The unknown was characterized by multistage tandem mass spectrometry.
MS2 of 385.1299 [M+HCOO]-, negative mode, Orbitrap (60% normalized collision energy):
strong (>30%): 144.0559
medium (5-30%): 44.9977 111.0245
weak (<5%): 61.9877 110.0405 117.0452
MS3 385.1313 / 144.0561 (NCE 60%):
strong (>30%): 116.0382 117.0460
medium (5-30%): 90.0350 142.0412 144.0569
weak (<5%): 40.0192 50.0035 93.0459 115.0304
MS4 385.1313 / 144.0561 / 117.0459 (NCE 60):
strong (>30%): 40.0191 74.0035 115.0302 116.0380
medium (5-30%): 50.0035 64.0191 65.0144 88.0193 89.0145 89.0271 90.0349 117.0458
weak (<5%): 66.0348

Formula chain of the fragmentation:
C19H18FN4O4-, minus C11H12FNO4 gives C8H6N3-, minus CHN gives C7H5N2-
Best-fit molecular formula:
C18H17FN4O2
Structure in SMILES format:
c1(-c2ccncc2)cnn(CCNC(=O)COc2ccc(F)cc2)c1
Which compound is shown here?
2-(4-fluorophenoxy)-N-{2-[4-(pyridin-4-yl)-1H-pyrazol-1-yl]ethyl}acetamide
